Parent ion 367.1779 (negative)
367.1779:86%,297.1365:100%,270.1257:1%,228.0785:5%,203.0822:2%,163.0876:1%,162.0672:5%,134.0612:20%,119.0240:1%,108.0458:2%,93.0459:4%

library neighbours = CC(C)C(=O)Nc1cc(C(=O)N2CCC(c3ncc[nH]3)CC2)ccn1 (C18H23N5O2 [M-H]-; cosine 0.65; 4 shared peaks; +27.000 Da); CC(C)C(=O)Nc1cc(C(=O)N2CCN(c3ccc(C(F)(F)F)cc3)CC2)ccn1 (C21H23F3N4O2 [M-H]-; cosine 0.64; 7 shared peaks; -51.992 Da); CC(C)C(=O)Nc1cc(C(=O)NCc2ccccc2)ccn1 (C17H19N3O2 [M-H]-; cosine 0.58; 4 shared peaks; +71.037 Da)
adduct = [M-H]-
formula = C20H24N4O3
groups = amide, phenol, aniline nitrogen, benzene ring, pyridine, piperazine
smiles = CC(C)C(=O)Nc1cc(C(=O)N2CCN(c3cccc(O)c3)CC2)ccn1
instrument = Bruker timsTOF Pro 2
collision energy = 20/40/60 eV combined
ccs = 188.0
